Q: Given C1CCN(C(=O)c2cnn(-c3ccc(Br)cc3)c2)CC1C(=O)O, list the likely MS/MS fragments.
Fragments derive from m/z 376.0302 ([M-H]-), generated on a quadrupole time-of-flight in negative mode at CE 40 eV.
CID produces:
78.919 13% <Br-> / 128.072 6% <C6H10NO2-> / 169.962 14% / 193.961 25% / 220.972 100% <C9H6BrN2-> / 281.028 3% / 305.030 17% <C14H14BrN2O-> / 332.040 13% <C15H15BrN3O->
